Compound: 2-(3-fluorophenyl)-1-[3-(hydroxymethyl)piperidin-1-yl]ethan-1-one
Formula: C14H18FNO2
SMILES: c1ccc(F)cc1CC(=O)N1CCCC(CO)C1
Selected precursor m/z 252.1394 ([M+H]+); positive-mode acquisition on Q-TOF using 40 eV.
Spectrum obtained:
m/z  I(rel)
70.066  21
81.071  28
83.030  59
98.097  219
109.045  1000
116.107  232
